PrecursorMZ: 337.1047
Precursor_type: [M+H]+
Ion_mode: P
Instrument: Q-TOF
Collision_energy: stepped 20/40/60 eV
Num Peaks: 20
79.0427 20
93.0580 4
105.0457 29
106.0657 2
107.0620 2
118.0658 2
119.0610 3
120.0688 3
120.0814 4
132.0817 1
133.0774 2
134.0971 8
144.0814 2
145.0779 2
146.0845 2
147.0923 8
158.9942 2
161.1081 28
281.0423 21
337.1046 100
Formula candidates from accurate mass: C15H20Cl2F2N2 (+0.8 ppm), C16H20N2O2S2 (+2.4 ppm), C14H11F3N6O (+8.3 ppm); 92 CHNOPSFCl formulas within 10 ppm. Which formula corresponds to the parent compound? C16H20N2O2S2. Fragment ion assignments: 281.0423 C12H13N2O2S2+, 161.1081 C10H13N2+, 105.0457 C6H5N2+. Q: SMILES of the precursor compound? Cc1cc(C)c(S(=O)(=O)N2CC(C)(C)C2c2ccncc2)s1. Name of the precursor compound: 4-{1-[(3,5-dimethylthiophen-2-yl)sulfonyl]-3,3-dimethylazetidin-2-yl}pyridine.
